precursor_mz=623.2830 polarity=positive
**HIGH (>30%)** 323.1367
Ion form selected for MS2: [2M+Na]+. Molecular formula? C17H20N2O3. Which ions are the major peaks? 323.1367 C17H20N2NaO3+. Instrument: Bruker timsTOF Pro 2. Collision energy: 20 eV. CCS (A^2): 252.2.
